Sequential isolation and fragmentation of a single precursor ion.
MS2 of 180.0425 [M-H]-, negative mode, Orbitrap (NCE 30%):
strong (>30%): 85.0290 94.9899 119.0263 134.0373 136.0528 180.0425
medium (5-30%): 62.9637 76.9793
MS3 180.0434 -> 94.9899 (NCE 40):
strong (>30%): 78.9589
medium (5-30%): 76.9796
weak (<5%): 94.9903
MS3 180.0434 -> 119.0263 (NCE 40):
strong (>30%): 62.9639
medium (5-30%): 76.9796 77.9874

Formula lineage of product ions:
C5H11NO4P- -(CH3NO2)-> C4H8O2P-
Question: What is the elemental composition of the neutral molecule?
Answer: C5H12NO4P
Question: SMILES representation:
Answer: OP(C)(=O)CCC(N)C(=O)O
Question: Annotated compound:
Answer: Phosphinothricin
